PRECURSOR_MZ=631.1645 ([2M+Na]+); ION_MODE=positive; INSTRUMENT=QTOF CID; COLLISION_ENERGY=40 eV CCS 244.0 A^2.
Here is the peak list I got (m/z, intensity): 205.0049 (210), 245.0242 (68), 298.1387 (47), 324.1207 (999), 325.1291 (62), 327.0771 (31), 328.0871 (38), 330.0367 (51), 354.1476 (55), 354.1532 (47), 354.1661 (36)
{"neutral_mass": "304.0882", "formula": "C15H16N2O3S", "smiles": "c1sc(CC)nc1CC(=O)Nc1ccc(C)c(C(=O)O)c1", "name": "5-[2-(2-ethyl-1,3-thiazol-4-yl)acetamido]-2-methylbenzoic acid"}
